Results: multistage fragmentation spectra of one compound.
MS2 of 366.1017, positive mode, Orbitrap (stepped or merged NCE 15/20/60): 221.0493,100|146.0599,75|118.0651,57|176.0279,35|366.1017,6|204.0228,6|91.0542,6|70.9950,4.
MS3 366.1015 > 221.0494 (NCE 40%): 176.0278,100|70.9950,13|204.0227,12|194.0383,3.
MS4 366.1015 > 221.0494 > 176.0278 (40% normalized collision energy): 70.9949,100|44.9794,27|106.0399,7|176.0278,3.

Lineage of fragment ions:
C18H16N5O2S+ -(C9H7NO)-> C9H9N4OS+ -(CH3NO)-> C8H6N3S+
Q: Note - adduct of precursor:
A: [M+H]+
Q: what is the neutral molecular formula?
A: C18H15N5O2S
Q: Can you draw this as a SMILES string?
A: n1cccnc1-c1nc(CC(=O)NCc2ccc3c(c2)CC(=O)N3)cs1
